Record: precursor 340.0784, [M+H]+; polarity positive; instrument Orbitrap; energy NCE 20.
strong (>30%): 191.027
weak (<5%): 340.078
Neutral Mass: 339.0711
Formula: C14H17N3O3S2
Smiles: Cn1cc(C(=O)N2CCC(S(C)(=O)=O)C2)c(-c2cccs2)n1
